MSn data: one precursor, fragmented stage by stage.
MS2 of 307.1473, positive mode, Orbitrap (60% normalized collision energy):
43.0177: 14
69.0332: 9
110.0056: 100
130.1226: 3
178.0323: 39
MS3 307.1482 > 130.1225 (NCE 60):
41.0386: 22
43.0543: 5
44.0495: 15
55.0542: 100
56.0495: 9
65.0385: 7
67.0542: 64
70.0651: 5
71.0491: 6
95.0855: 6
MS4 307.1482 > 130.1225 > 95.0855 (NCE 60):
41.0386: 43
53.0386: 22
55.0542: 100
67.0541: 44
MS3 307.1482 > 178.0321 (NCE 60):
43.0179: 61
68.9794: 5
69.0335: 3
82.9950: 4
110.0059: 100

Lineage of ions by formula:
C16H23N2O2S+ -(C9H7NOS)-> C7H16NO+ -(H5NO)-> C7H11+
C16H23N2O2S+ -(C7H15NO)-> C9H8NOS+
1. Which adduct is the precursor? [M+H]+
2. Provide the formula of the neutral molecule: C16H22N2O2S
3. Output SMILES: C1CCC(CCO)CN1Cc1nc(-c2cccs2)oc1C
